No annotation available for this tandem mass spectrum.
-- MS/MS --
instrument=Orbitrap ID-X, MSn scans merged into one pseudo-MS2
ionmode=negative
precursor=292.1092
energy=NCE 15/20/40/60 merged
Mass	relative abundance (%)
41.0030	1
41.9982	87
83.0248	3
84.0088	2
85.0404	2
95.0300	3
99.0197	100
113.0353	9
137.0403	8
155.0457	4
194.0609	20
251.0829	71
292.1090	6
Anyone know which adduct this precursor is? [M-H]-. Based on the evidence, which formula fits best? C14H16FN3O3. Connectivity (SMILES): Cc1nocc1NC(=O)NCC(C)(O)c1ccc(F)cc1.
